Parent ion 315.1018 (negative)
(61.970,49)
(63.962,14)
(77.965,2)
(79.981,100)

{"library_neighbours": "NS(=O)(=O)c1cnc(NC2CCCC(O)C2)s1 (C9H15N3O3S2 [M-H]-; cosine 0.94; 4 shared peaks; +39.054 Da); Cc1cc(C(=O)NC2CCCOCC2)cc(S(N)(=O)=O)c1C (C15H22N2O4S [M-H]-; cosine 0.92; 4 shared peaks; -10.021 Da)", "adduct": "[M-H]-", "neutral_mass": "316.1093", "formula": "C13H20N2O5S", "fragments": "79.981 H2NO2S-, 63.962 O2S-, 61.970 NOS-", "rdbe": "5", "smiles": "CCC1(NC(=O)c2cc(S(N)(=O)=O)c(C)o2)CCOCC1", "instrument": "Orbitrap ID-X", "collision_energy": "NCE 60"}
